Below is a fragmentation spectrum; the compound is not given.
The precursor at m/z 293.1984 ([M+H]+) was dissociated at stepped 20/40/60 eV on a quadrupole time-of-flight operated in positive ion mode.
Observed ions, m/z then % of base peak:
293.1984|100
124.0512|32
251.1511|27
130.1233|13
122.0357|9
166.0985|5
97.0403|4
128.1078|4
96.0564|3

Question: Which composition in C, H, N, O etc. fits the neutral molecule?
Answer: C15H24N4O2
Question: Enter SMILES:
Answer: CC(C)Nc1nnccc1C(=O)N1CCC(CCCO)C1
